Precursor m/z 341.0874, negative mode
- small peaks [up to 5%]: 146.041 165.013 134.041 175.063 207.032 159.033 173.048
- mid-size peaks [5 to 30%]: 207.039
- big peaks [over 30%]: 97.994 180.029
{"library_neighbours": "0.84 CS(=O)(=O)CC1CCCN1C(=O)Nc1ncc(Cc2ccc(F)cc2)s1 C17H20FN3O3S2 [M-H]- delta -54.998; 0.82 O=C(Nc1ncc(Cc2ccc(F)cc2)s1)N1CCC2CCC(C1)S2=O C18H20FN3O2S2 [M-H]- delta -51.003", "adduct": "[M-H]-", "neutral_mass": "342.0951", "formula": "C17H15FN4OS", "precursor_ion": "C17H14FN4OS-", "fragments": "207.039 C10H8FN2S-; 97.994 C3H2N2S-", "groups": "urea; benzene ring; pyridine; thiazole; aryl fluoride", "name": "3-{5-[(3-fluorophenyl)methyl]-1,3-thiazol-2-yl}-1-[(pyridin-2-yl)methyl]urea", "smiles": "O=C(NCc1ccccn1)Nc1ncc(Cc2cccc(F)c2)s1", "instrument": "Bruker timsTOF Pro 2", "collision_energy": "40 eV", "ccs": "213.5"}
